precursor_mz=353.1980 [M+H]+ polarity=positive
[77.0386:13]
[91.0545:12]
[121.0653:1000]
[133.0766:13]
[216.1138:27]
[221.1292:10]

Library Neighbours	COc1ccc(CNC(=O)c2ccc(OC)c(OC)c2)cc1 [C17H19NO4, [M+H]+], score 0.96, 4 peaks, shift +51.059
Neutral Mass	352.1899
Formula	C20H24N4O2
Precursor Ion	C20H25N4O2+
Fragments	121.0653 C8H9O+
Smiles	c12ccccc1nc(C)n2CCCNC(=O)NCc1ccc(OC)cc1
Instrument	Bruker timsTOF Pro 2
Collision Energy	40 eV
Ccs	174.1
